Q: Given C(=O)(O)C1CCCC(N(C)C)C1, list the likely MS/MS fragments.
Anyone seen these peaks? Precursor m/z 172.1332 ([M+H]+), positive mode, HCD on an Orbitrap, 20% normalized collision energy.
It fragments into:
46.065 36.8 = C2H8N+
81.070 51.7 = C6H9+
109.065 12.2 = C7H9O+
127.075 27.3 = C7H11O2+
172.133 100.0 = C9H18NO2+
